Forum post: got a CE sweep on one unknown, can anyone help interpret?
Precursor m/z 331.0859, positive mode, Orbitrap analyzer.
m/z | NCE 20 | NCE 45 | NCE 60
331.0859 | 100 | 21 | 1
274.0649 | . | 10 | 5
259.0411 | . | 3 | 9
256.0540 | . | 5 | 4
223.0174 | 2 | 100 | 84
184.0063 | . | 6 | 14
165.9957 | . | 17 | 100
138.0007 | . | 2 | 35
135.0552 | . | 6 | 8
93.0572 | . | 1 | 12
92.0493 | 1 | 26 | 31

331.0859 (C15H15N4O3S+) dominates at low energy and 165.9957 (C7H4NO2S+) at high energy.
{"adduct": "[M+H]+", "formula": "C15H14N4O3S", "smiles": "Cn1c(=O)c2cc(C(=O)NCc3cccnc3)sc2n(C)c1=O", "name": "1,3-dimethyl-2,4-dioxo-N-(pyridin-3-ylmethyl)-1,2,3,4-tetrahydrothieno[2,3-d]pyrimidine-6-carboxamide"}
